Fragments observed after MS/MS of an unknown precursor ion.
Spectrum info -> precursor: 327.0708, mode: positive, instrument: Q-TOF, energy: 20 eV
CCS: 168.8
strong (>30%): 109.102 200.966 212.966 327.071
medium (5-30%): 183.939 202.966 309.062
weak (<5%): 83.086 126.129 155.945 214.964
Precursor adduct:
[M+H]+
Determine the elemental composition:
C14H19BrN2O2
Q: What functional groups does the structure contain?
amide, pyridine, aryl bromide
SMILES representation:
c1ccc(Br)c(C(=O)NCCC2CCOC(C)C2)n1
